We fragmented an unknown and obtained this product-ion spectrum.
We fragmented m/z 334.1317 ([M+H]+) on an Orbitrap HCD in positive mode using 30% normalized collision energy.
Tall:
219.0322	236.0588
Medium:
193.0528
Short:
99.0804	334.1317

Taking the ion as [M+H]+, the neutral mass is 334.1317 - 1.0073 = 333.1244 Da.
Elemental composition C17H20ClN3O2 (+0.1 ppm, RDBE 9), picked from 26 formulas within 5 ppm.
Fragment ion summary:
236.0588 C11H11ClN3O+, loss of C6H10O
219.0322 C11H8ClN2O+, loss of C6H13NO
193.0528 C10H10ClN2+, loss of C7H11NO2
For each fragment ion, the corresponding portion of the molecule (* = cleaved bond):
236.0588 *NC(=O)c1cnn(-c2ccccc2Cl)c1C
219.0322 *C(=O)c1cnn(-c2ccccc2Cl)c1C
193.0528 *c1cnn(-c2ccccc2Cl)c1C
We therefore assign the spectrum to Cc1c(C(=O)NC2(C)CCOCC2)cnn1-c1ccccc1Cl, a compound of formula C17H20ClN3O2.
